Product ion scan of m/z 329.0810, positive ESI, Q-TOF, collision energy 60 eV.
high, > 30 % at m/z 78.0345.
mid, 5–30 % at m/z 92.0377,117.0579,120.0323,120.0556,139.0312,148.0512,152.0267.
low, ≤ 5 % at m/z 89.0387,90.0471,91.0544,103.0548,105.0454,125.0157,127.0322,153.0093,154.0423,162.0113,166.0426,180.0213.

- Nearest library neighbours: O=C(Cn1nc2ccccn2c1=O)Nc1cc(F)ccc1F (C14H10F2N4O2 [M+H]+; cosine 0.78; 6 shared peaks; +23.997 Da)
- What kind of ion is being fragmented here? [M+H]+
- Give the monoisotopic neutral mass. 328.0727
- Which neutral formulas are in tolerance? C13H14ClFN4O3 (-0.4 ppm), C16H13ClN4O2 (+3.1 ppm), C16H21ClOS2 (+4.5 ppm), C11H10F6N4O (-6.6 ppm), C10H17F5O4S (-9.3 ppm); 92 CHNOPSFCl formulas within 10 ppm
- Proposed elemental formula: C16H13ClN4O2
- Annotate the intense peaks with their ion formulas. 152.0267 C8H7ClN+, 148.0512 C7H6N3O+, 117.0579 C8H7N+
- Anyone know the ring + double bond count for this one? 12
- Molecular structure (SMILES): O=C(Cn1nc2ccccn2c1=O)N1Cc2cccc(Cl)c2C1
- Compound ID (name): 2-[2-(4-chloro-2,3-dihydro-1H-isoindol-2-yl)-2-oxoethyl]-2H,3H-[1,2,4]triazolo[4,3-a]pyridin-3-one
